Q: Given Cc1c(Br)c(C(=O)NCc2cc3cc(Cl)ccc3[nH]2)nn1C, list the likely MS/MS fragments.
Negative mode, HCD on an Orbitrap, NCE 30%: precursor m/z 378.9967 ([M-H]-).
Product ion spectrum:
41.9980:100[CNO-] 78.9182:24[Br-] 150.0108:8[C8H5ClN-] 172.9708:4[C5H6BrN2-] 177.0216:9 180.0212:21 205.0162:92[C10H6ClN2O-] 215.9767:26[C6H7BrN3O-] 378.9958:39[C15H13BrClN4O-]
